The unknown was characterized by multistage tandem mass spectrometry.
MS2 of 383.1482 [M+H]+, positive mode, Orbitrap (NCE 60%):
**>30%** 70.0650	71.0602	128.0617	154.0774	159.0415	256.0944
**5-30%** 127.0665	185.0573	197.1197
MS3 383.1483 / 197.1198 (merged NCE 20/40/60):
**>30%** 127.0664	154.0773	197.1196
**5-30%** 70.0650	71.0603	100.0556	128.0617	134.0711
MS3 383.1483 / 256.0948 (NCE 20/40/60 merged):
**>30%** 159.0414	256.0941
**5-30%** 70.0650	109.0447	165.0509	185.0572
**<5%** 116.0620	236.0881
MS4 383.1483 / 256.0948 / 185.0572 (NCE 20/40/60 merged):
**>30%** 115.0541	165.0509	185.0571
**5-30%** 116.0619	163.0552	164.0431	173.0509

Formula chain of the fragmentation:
C18H19F4N4O+, minus C9H5F3O gives C9H14FN4+
C18H19F4N4O+, minus C5H6FN3 gives C13H13F3NO+
What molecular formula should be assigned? C18H18F4N4O. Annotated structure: Cc1ncnc(N2CCN(C(=O)Cc3cccc(C(F)(F)F)c3)CC2)c1F. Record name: 1-[4-(5-fluoro-6-methylpyrimidin-4-yl)piperazin-1-yl]-2-[3-(trifluoromethyl)phenyl]ethan-1-one.
